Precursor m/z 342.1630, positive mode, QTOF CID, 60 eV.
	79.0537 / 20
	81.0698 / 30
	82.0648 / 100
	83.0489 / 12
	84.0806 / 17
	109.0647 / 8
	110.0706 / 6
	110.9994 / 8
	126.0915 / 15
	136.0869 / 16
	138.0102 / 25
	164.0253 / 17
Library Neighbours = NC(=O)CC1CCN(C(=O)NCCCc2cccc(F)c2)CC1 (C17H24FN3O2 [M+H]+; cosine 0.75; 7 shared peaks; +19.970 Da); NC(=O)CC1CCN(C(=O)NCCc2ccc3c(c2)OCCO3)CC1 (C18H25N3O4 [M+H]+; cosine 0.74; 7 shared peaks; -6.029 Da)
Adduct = [M+H]+
Formula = C16H21F2N3O3
Groups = amide, urea, benzene ring, piperidine, aryl fluoride
Smiles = NC(=O)CC1CCN(C(=O)NCCOc2ccc(F)cc2F)CC1
Name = 4-(carbamoylmethyl)-N-[2-(2,4-difluorophenoxy)ethyl]piperidine-1-carboxamide
